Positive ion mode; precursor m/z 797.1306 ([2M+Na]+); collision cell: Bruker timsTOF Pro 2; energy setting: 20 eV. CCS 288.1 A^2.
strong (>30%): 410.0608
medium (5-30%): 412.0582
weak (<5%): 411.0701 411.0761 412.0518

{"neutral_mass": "387.0711", "formula": "C18H17N3O3S2", "precursor_ion": "C36H34N6NaO6S4+"}
